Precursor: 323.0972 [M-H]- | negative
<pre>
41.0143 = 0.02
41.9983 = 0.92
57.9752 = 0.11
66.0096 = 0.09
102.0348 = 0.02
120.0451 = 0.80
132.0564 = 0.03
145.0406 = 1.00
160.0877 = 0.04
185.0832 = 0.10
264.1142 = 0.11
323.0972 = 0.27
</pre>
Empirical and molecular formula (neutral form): C17H16N4OS
Which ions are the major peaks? 120.0451 C7H6NO-; 57.9752 CNS-; 41.9983 CNO-
2D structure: c1cccc(C(=O)NC(=S)NC2=NN(c3ccccc3)CC2)c1
Instrument: Orbitrap ID-X, MSn scans merged into one pseudo-MS2
Energy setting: merged NCE 20/30/40/60
